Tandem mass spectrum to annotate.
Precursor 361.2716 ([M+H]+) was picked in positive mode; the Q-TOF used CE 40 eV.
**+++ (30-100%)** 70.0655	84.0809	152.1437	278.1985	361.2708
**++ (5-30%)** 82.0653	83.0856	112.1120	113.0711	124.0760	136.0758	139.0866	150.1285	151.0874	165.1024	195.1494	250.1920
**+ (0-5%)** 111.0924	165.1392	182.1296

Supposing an [M+H]+ ion, M works out to 361.2716 - 1.0073 = 360.2643 Da.
Candidates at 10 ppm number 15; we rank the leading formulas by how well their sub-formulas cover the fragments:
C19H32N6O +1.6 ppm, 100%
C17H37N4O2P -3.0 ppm, 93%
C19H37FN2OS +9.1 ppm, 92%
C18H36N2O5 +5.3 ppm, 78%
Record: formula C19H32N6O; mass accuracy +1.6 ppm; RDBE 7; chosen by fragment support.
Identify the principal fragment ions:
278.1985 C14H24N5O+, loss of C5H9N
195.1494 C11H19N2O+, loss of C8H14N4
152.1437 C10H18N+, loss of C9H15N5O
112.1120 C7H14N+, loss of C12H19N5O
84.0809 C5H10N+, loss of C14H23N5O; tetrahydropyridinium (piperidine type)
82.0653 C5H8N+, loss of C14H25N5O
70.0655 C4H8N+, loss of C15H25N5O; pyrrolinium (proline/pyrrolidine immonium)
Parts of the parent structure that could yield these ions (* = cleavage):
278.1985 *n1nnc(C(=O)NC2CCN(CC3CCCC3)C2)c1C
195.1494 *C(=O)NC1CCN(CC2CCCC2)C1
152.1437 *C1CCN(CC2CCCC2)C1
84.0809 *C1CCNCC1
Match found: C19H32N6O / Cc1c(C(=O)NC2CCN(CC3CCCC3)C2)nnn1C1CCNCC1
